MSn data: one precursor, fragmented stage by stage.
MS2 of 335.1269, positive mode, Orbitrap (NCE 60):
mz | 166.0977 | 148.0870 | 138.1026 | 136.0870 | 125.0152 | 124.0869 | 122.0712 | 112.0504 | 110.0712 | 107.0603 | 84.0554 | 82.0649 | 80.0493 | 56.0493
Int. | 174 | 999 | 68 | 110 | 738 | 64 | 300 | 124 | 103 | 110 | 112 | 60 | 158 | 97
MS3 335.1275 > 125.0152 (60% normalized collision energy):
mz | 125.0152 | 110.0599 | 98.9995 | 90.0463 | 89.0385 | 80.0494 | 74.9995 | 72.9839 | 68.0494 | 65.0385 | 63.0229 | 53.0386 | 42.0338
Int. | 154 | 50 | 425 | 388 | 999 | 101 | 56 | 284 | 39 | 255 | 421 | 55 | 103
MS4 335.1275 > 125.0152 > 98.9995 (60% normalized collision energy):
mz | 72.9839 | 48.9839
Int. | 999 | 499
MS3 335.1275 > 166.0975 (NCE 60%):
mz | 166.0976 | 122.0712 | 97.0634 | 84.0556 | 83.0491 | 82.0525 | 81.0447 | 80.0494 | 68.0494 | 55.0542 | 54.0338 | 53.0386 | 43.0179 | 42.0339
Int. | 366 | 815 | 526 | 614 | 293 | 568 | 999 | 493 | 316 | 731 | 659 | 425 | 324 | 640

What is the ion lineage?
C16H20ClN4O2+ -(C9H14N4O2)-> C7H6Cl+ -(C2H2)-> C5H4Cl+
C16H20ClN4O2+ -(C8H8ClNO)-> C8H12N3O+
Question: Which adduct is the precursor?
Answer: [M+H]+
Question: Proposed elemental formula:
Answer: C16H19ClN4O2
Question: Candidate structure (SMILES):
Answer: Cc1nc(C2CCC(CNC(=O)Cc3ccccc3Cl)O2)n[nH]1
